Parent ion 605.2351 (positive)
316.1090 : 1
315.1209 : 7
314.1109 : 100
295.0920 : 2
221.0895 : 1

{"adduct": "[2M+Na]+", "formula": "C14H17N3O4", "precursor_ion": "C28H34N6NaO8+", "smiles": "O=C(CCC1NC(=O)NC1=O)NC1CCCc2occc21", "instrument": "Bruker timsTOF Pro 2", "collision_energy": "20 eV", "ccs": "235.9"}
